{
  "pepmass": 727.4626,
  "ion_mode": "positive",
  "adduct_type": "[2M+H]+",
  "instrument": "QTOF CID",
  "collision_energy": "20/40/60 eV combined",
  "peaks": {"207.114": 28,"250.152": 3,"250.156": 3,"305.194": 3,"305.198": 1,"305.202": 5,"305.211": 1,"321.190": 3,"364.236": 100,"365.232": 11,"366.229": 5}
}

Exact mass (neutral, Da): 363.2270. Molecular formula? C18H29N5O3. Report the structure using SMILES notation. CCn1nc(C(=O)N2CCN(CC(=O)NC)CC2)c2c1C(C)OC(C)C2.
